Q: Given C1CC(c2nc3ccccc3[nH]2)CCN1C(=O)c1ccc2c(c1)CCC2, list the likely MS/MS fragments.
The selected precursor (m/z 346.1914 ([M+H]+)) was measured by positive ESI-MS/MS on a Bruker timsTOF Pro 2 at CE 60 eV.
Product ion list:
{"x": [91.055, 115.055, 117.070, 145.065], "i": [39, 90, 100, 83], "ion": ["C7H7+", "C9H7+", "C9H9+", "C10H9O+"]}
Collision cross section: 187.2
